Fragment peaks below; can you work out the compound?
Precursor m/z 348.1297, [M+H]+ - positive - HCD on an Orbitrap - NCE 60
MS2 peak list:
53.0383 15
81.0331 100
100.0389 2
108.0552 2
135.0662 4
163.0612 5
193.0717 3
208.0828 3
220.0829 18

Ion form [M+H]+; neutral M computed as 348.1297 - 1.0073 = 347.1224.
5 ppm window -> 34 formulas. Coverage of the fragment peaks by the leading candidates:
C15H25NO4S2 -0.2 ppm, 96%
C11H21F3N3O4P +0.7 ppm, 96%
C13H19F2N5O2S -0.9 ppm, 100%
C15H17N5O5 -1.6 ppm, 100%
C15H20ClF2N3O2 +3.5 ppm, 92%
Fragment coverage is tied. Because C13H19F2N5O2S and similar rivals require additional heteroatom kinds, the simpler C15H17N5O5 is chosen (-1.6 ppm; RDBE 10).
Product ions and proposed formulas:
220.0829 C9H10N5O2+, loss of C6H8O3
193.0717 C8H9N4O2+, loss of C7H9NO3
163.0612 C7H7N4O+, loss of C8H11NO4
135.0662 C6H7N4+, loss of C9H11NO5
81.0331 C5H5O+, loss of C10H13N5O4
53.0383 C4H5+, loss of C11H13N5O5
Conclusion: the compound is COC(=O)Cn1c(NCc2ccco2)nc2c1c(=O)n(C)c(=O)n2C, formula C15H17N5O5.
